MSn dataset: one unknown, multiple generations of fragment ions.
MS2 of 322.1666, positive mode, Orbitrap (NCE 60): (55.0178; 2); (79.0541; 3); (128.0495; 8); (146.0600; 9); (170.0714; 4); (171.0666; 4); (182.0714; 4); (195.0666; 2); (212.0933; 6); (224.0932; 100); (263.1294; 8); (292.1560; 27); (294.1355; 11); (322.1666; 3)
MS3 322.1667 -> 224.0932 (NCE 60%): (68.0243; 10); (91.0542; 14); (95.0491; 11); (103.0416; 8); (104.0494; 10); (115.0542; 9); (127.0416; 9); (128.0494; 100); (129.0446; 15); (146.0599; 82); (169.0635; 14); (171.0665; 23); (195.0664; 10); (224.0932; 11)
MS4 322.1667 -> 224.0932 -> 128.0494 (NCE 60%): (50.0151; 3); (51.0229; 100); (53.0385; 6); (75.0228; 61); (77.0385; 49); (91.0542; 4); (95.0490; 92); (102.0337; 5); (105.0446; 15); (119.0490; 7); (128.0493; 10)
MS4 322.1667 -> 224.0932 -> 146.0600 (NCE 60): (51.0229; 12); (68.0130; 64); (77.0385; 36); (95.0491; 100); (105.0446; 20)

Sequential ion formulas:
C18H20N5O+ -(C6H10O)-> C12H10N5+
Adduct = [M+H]+
Formula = C18H19N5O
Smiles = c1ccc(-c2cc(N3CCC4(CCO4)CC3)n3ncnc3n2)cc1
